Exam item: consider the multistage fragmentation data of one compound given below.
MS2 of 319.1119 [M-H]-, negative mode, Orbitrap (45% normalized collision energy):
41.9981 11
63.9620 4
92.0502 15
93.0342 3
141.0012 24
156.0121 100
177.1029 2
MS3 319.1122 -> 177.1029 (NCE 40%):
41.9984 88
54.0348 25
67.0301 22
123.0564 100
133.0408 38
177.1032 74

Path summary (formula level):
C16H19N2O3S- -(C6H6O2S)-> C10H13N2O-
1. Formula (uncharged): C16H20N2O3S
2. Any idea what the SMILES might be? Cc1c(C2CCCCC2)noc1NS(=O)(=O)c1ccccc1
